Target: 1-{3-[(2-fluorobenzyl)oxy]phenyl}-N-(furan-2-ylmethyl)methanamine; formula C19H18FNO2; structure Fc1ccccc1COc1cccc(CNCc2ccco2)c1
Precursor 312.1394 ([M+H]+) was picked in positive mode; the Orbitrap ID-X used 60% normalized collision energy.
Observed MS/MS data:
strong (over 30%)	81.033
medium (5 to 30%)	53.038	109.044
